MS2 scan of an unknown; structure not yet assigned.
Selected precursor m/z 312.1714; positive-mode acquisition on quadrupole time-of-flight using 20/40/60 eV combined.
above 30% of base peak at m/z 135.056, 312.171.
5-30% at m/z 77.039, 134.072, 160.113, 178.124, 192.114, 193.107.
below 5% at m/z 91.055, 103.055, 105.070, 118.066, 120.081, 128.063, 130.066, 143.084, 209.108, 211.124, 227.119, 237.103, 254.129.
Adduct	[M+H]+
Formula	C18H21N3O2
Smiles	CC1COC(c2ccccc2)CN1C(=O)c1n[nH]c2c1CCC2
